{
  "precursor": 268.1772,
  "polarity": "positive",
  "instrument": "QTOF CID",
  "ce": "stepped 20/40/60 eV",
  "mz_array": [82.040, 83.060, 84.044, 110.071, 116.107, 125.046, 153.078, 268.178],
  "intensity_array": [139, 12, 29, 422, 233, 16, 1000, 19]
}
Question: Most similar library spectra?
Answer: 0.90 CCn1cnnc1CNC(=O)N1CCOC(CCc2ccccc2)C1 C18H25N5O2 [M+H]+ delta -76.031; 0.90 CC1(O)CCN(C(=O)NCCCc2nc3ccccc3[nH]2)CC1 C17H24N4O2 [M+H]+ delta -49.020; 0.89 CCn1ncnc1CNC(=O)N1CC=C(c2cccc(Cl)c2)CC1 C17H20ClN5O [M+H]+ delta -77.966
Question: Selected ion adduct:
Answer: [M+H]+
Question: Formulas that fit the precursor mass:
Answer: C12H21N5O2 (+1.5 ppm), C11H26ClN3O2 (-5.4 ppm), C11H25NO6 (+6.5 ppm); 6 CHNOPSFCl formulas within 10 ppm
Question: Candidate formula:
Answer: C12H21N5O2
Question: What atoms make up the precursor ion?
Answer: C12H22N5O2+
Question: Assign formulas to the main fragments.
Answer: 153.078 C6H9N4O+, 116.107 C6H14NO+, 110.071 C5H8N3+, 82.040 C3H4N3+
Question: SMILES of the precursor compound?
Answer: CCn1cnnc1CNC(=O)N1CC(C)OCC1C
Question: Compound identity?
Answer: N-[(4-ethyl-4H-1,2,4-triazol-3-yl)methyl]-2,5-dimethylmorpholine-4-carboxamide
